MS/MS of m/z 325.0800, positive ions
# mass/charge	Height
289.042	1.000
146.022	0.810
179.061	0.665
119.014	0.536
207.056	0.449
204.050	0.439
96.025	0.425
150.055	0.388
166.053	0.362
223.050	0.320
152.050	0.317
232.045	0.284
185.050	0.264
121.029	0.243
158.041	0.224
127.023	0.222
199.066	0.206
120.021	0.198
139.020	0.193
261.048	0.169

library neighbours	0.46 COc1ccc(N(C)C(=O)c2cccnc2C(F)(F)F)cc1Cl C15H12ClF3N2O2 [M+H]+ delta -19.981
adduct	[M+H]+
candidate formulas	C10H17FN4O3S2 (+0.3 ppm), C15H11F3N2O3 (+1.7 ppm), C10H17F5N2S2 (-8.0 ppm), C18H16N2S2 (-8.5 ppm), C18H8N6O (-10.0 ppm); 90 CHNOPSFCl formulas within 10 ppm
formula	C15H11F3N2O3
precursor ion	C15H12F3N2O3+
rdbe	10
smiles	CN(C(=O)c1cccnc1C(F)(F)F)c1ccc2c(c1)OCO2
instrument	Bruker timsTOF Pro 2
collision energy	60 eV
ccs	164.9
